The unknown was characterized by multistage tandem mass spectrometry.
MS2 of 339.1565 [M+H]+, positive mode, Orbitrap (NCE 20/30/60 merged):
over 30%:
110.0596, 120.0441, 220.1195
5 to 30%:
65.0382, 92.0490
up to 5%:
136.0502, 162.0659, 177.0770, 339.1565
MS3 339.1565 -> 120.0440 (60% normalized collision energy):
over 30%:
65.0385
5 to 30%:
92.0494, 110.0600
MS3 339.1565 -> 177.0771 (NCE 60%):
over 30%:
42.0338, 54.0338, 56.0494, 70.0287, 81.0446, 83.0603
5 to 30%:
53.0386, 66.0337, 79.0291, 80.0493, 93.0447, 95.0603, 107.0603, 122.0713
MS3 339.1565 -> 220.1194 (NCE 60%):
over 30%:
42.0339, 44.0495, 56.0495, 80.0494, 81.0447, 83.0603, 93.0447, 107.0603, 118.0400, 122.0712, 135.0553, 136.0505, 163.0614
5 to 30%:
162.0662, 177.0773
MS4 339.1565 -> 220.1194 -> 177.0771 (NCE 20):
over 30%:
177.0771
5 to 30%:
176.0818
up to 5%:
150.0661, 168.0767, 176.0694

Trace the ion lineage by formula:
C17H19N6O2+ -(C10H13N5O)-> C7H6NO+
C17H19N6O2+ -(C9H10N2O)-> C8H9N4O+
C17H19N6O2+ -(C7H5NO)-> C10H14N5O+ -(C2H5N)-> C8H9N4O+
1. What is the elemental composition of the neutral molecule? C17H18N6O2
2. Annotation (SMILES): Cc1noc2ncnc(N3CCN(C(=O)Cc4ccccn4)CC3)c12
